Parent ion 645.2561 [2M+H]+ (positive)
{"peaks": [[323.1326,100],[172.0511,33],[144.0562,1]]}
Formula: C15H16F2N4O2
Fragments: 172.0511 C9H6N3O+
Smiles: c1ccc(C(=O)N2CCC(O)(C(F)F)CC2)cc1-c1ncn[nH]1
Instrument: Bruker timsTOF Pro 2
Collision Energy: 20/40/60 eV combined
Ccs: 243.6
